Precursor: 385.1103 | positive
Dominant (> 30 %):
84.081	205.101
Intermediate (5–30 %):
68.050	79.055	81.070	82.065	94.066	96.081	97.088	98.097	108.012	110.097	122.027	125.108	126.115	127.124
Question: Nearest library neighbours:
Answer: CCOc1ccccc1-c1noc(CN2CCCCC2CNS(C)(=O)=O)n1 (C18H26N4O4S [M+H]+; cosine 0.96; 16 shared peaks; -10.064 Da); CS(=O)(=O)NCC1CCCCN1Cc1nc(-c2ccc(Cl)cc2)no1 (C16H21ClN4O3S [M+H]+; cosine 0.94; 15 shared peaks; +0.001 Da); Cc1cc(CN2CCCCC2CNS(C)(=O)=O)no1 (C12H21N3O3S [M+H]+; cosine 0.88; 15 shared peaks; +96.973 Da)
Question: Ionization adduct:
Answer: [M+H]+
Question: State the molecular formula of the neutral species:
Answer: C16H21ClN4O3S
Question: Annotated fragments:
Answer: 110.097 C7H12N+; 98.097 C6H12N+; 96.081 C6H10N+; 84.081 C5H10N+; 81.070 C6H9+
Question: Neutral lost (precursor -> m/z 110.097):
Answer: C9H10ClN3O3S
Question: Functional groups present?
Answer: tertiary amine; sulfonamide; benzene ring; piperidine; aryl chloride
Question: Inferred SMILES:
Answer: CS(=O)(=O)NCC1CCCCN1Cc1nc(-c2cccc(Cl)c2)no1
Question: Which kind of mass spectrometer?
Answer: Bruker timsTOF Pro 2
Question: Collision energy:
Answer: 60 eV
Question: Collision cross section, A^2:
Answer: 190.5
